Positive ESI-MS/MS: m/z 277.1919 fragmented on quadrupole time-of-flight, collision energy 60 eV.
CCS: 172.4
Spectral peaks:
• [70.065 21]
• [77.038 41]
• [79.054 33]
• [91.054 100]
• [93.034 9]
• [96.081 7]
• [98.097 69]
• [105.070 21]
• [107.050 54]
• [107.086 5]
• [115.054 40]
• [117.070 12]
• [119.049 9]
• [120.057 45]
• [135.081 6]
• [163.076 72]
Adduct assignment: [M+H]+. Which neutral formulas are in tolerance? C14H29O3P (-2.9 ppm), C16H24N2O2 (+3.1 ppm), C15H29ClO2 (-3.6 ppm), C9H21FN8O (+8.6 ppm); 8 CHNOPSFCl formulas within 10 ppm. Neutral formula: C16H24N2O2. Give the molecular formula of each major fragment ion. 163.076 C10H11O2+; 120.057 C8H8O+; 98.097 C6H12N+; 91.054 C7H7+; 77.038 C6H5+. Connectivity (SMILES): CC(C)c1ccc(O)c(C(=O)NC2CCN(C)CC2)c1.
